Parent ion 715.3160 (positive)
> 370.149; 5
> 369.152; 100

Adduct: [2M+Na]+
Neutral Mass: 346.1641
Formula: C17H22N4O4
Instrument: Bruker timsTOF Pro 2
Collision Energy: 20 eV
Ccs: 252.0
